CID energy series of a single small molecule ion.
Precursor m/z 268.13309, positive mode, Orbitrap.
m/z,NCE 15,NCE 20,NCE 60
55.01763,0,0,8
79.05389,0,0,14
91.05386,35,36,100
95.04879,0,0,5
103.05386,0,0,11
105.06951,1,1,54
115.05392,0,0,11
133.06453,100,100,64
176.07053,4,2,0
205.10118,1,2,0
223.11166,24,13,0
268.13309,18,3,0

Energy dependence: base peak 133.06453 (C9H9O+) at low CE -> 91.05386 (C7H7+) at high CE.
- Which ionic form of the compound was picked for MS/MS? [M+H]+
- What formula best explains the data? C17H17NO2
- Propose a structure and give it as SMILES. O=C(NCc1ccccc1)C1OCCc2ccccc21
